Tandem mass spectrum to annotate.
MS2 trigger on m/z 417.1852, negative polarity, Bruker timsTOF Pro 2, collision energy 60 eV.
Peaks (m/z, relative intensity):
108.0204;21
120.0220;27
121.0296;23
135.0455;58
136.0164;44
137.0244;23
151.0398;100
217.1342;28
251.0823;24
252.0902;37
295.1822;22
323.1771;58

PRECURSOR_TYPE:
[M-H]-
Neutral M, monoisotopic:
418.1926
Assign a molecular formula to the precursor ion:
C22H29N2O4S-
Annotated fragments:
135.0455 C8H7O2-
Suggest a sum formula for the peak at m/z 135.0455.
C8H7O2-
Which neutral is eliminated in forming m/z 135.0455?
C14H22N2O2S
Top-ranked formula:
C22H30N2O4S
What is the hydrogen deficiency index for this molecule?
9
Detected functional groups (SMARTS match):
methoxy, tertiary amine, aniline nitrogen, sulfonamide, benzene ring
Proposed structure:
COc1cc(C)c(S(=O)(=O)Nc2cccc3c2CN(CCC(C)C)C3)cc1OC
